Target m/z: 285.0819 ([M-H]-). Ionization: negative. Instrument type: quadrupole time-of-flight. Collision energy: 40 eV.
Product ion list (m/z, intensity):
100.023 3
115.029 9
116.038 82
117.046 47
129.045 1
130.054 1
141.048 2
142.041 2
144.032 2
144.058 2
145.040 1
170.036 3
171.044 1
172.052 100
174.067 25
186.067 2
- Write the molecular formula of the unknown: C14H14N4OS
- Elucidated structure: Cc1ncc(CN(C)C(=O)c2ccc3[nH]cnc3c2)s1
